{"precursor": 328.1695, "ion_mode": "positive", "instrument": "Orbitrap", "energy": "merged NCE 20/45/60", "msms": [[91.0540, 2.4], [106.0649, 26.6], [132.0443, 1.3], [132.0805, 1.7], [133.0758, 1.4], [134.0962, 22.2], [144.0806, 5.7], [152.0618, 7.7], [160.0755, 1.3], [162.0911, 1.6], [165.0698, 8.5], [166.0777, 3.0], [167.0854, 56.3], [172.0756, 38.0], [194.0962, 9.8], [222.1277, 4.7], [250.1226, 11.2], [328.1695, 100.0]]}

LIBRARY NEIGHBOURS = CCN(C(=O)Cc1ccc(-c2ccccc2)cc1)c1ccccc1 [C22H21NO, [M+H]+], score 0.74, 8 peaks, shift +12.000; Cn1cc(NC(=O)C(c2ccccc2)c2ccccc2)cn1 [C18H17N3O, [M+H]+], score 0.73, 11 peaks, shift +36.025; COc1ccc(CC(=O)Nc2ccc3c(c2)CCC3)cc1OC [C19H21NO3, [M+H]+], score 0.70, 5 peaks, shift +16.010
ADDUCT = [M+H]+
NEUTRAL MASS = 327.1623
CANDIDATE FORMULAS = C23H21NO (-0.3 ppm), C12H26FN3O4S (-1.8 ppm), C14H27ClFNO4 (+2.9 ppm); 19 CHNOPSFCl formulas within 5 ppm
FORMULA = C23H21NO
FRAGMENTS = 250.1226 C17H16NO+; 172.0756 C11H10NO+; 167.0854 C13H11+; 134.0962 C9H12N+; 106.0649 C7H8N+
DIAGNOSTIC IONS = 91.0540 = benzyl/tropylium
GROUPS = amide, benzene ring
SMILES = O=C(C(c1ccccc1)c1ccccc1)N1CCCc2ccccc21
NAME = 1-(diphenylacetyl)-1,2,3,4-tetrahydroquinoline
